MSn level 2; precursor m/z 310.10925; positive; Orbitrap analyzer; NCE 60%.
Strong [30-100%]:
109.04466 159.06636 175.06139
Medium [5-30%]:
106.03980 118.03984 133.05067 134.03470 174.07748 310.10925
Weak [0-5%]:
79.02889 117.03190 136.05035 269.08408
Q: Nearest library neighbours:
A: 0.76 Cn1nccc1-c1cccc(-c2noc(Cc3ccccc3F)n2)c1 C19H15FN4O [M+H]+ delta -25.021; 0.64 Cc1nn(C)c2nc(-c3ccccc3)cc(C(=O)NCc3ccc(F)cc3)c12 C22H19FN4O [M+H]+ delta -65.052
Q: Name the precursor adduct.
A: [M+H]+
Q: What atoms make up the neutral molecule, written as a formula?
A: C16H12FN5O
Q: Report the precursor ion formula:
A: C16H13FN5O+
Q: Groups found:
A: benzene ring, pyridine, aryl fluoride
Q: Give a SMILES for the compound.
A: Cc1nnc2ccc(-c3noc(Cc4ccc(F)cc4)n3)cn12
Q: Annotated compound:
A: 5-[(4-FLUOROPHENYL)METHYL]-3-{3-METHYL-[1,2,4]TRIAZOLO[4,3-A]PYRIDIN-6-YL}-1,2,4-OXADIAZOLE
